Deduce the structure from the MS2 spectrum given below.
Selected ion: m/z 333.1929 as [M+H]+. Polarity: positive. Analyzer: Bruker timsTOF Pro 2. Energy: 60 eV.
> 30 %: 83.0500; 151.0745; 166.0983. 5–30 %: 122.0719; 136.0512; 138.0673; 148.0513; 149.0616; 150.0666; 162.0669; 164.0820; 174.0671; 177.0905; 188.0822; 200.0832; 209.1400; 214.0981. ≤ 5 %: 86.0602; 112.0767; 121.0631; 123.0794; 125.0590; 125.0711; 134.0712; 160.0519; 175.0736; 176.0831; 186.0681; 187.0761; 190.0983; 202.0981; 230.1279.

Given [M+H]+, one obtains M = 333.1929 - 1.0073 = 332.1856 Da.
Candidates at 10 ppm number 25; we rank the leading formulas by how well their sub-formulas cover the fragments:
C17H24N4O3 +2.4 ppm, 100%
C10H21FN10O2 +7.0 ppm, 98%
C11H25N8O2P +5.5 ppm, 91%
Coverage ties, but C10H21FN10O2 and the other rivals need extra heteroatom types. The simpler C17H24N4O3 is right (+2.4 ppm; RDBE 8).
Given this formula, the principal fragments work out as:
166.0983 C8H12N3O+, loss of C9H13NO2
162.0669 C8H8N3O+, loss of C9H17NO2
150.0666 C7H8N3O+, loss of C10H17NO2
136.0512 C6H6N3O+, loss of C11H19NO2
83.0500 C5H7O+, loss of C12H18N4O2
Q: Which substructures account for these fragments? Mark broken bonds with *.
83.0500 *C(=O)C1CC1C
ID: COc1ccc(NC(=O)C2CC2C)c(N2CCN(C(C)=O)CC2)n1  FORMULA: C17H24N4O3
